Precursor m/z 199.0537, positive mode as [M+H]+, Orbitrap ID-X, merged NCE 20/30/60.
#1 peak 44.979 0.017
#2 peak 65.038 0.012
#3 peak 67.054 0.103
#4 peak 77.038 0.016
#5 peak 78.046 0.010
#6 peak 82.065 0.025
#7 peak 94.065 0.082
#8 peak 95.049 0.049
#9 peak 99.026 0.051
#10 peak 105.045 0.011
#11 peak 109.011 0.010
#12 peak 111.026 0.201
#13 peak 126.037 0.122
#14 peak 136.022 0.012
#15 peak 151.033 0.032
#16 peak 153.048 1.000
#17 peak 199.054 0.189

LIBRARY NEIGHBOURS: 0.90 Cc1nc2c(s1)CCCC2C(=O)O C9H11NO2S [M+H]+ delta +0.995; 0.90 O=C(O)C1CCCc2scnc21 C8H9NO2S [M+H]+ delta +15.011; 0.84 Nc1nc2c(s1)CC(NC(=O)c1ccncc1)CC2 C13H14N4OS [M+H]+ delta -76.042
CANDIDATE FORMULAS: C8H10N2O2S (+0.6 ppm), C6H4F2N6 (-0.6 ppm), C8H7F5 (-1.9 ppm), C7H12ClFO3 (+2.6 ppm), C6H12FO4P (+3.5 ppm); 6 CHNOPSFCl formulas within 5 ppm
FORMULA: C8H10N2O2S
PRECURSOR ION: C8H11N2O2S+
SMILES: Nc1nc2c(s1)CCCC2C(=O)O
